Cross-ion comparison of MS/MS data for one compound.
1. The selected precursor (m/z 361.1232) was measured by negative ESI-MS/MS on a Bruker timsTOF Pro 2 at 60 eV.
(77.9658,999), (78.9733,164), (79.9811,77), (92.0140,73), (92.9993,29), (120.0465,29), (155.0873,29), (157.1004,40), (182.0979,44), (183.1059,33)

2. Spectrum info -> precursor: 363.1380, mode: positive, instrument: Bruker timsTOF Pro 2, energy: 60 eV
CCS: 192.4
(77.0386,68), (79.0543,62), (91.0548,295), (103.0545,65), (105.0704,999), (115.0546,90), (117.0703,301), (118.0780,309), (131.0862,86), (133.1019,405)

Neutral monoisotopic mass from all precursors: 362.1305 from 361.1232 as [M-H]-; 362.1307 from 363.1380 as [M+H]+.
{"formula": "C18H22N2O4S", "fragments": "from the [M-H]- precursor, 182.0979 C13H12N-, 157.1004 C12H13-, 79.9811 H2NO2S-, 78.9733 HNO2S-, 77.9658 NO2S-", "smiles": "CC(C)c1ccc(CN(C(=O)c2coc(S(N)(=O)=O)c2)C2CC2)cc1"}
